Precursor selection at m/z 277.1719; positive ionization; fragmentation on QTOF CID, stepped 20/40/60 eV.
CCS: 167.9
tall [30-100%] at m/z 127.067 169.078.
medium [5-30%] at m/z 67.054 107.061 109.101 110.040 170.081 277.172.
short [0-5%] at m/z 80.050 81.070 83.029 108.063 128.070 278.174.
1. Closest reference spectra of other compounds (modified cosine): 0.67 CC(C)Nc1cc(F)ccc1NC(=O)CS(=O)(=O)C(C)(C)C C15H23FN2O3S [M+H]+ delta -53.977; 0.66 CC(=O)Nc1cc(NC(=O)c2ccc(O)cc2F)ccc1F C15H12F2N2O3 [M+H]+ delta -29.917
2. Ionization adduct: [M+H]+
3. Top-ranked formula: C16H21FN2O
4. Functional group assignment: amide; aniline nitrogen; benzene ring; aryl fluoride
5. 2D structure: CC(=O)Nc1cc(NC2CCC3CCCC32)ccc1F
